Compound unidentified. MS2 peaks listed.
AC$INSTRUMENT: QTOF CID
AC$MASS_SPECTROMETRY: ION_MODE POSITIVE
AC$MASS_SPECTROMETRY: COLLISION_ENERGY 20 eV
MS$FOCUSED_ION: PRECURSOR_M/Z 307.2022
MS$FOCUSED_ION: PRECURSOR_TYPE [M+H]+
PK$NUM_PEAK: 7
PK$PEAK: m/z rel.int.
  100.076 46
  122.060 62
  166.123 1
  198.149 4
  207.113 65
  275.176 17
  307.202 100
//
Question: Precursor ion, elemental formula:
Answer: C17H27N2O3+
Question: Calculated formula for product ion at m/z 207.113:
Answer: C11H15N2O2+
Question: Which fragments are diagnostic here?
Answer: 100.076 = methylene-morpholinium
Question: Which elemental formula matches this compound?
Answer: C17H26N2O3
Question: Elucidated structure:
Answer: C(c1ncc(C2CC2)o1)N1CCOCC1C1CCCC1OC
